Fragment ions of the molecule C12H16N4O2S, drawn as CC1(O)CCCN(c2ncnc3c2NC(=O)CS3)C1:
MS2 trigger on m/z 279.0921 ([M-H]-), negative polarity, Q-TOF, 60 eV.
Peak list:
92.0249 5
133.0284 25
133.0522 4
146.0348 8
148.0360 5
150.0016 33
150.0125 5
151.0084 100
153.0234 5
159.0328 13
161.0468 24
164.0154 4
165.0244 27
167.0396 26
179.0033 22
195.0313 4
